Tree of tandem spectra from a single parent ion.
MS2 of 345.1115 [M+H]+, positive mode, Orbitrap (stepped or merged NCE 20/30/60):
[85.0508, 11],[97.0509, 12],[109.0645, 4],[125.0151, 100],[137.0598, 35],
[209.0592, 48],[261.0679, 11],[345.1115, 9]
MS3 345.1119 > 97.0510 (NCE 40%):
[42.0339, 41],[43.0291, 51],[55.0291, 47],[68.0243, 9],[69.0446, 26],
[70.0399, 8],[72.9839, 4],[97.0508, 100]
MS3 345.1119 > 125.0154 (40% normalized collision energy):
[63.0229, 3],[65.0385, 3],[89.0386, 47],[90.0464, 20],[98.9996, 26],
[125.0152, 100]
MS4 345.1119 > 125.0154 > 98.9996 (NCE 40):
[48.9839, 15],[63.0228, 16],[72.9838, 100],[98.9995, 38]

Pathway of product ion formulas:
C17H18ClN4O2+ -(C14H13ClO2)-> C3H5N4+
C17H18ClN4O2+ -(C10H12N4O2)-> C7H6Cl+ -(C2H2)-> C5H4Cl+
Formula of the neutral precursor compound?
C17H17ClN4O2
Annotation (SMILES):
COc1cccc(CNc2ncn[nH]2)c1OCc1ccc(Cl)cc1
